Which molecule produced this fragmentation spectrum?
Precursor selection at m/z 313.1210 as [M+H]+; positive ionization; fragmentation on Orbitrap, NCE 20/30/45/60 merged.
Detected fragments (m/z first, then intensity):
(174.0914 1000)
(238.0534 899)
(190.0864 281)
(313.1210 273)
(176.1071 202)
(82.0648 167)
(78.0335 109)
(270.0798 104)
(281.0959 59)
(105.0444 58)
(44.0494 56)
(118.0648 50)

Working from [M+H]+: M = 313.1210 - 1.0073 = 312.1137 Da.
Mass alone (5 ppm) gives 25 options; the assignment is C14H20N2O4S, error -2.1 ppm, RDBE 6.
What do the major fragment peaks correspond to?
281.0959 C13H17N2O3S+, loss of methanol (CH4O)
270.0798 C12H16NO4S+, loss of C2H5N
238.0534 C11H12NO3S+, loss of C3H9NO
176.1071 C11H14NO+, loss of C3H7NO3S
174.0914 C11H12NO+, loss of C3H9NO3S
118.0648 C8H8N+, loss of C6H13NO4S
82.0648 C5H8N+, loss of C9H13NO4S
78.0335 C5H4N+, loss of C9H17NO4S
44.0494 C2H6N+, loss of C12H15NO4S
The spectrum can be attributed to N-(2-methoxyethyl)-4-(2-oxo-1-piperidinyl)benzenesulfonamide, C14H20N2O4S, COCCNS(=O)(=O)c1ccc(N2CCCCC2=O)cc1.
